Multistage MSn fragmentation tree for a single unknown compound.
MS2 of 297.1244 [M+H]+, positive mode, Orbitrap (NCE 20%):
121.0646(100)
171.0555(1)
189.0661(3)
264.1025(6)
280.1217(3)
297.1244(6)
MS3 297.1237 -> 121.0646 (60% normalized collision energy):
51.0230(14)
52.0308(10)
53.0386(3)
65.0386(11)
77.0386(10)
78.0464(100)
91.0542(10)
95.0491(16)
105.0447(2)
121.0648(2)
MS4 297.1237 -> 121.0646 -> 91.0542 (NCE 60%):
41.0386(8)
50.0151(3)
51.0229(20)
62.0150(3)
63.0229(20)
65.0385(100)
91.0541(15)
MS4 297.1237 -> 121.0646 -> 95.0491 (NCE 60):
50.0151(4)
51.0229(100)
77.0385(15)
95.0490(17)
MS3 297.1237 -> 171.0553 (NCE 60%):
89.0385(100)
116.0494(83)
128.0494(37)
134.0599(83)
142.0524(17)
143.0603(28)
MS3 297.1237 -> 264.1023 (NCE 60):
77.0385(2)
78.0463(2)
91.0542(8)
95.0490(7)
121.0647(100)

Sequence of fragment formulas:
C17H17N2O3+ -(C9H8N2O2)-> C8H9O+ -(CH2O)-> C7H7+
C17H17N2O3+ -(C9H8N2O2)-> C8H9O+ -(C2H2)-> C6H7O+
C17H17N2O3+ -(C7H10O2)-> C10H7N2O+
C17H17N2O3+ -(H3NO)-> C17H14NO2+
formula: C17H16N2O3
class: Organoheterocyclic compounds > Indoles and derivatives > Indolecarboxylic acids and derivatives
smiles: N(O)C(=O)c1ccc2ccn(Cc3ccc(OC)cc3)c2c1
